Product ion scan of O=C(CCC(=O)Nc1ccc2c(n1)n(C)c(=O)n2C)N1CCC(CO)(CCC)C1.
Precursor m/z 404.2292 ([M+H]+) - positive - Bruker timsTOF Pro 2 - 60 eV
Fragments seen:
mz,intensity
81.0712,38
100.0401,74
109.1019,97
126.1287,78
162.0673,80
198.1495,100
215.0935,52
226.1447,94
CCS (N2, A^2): 207.3
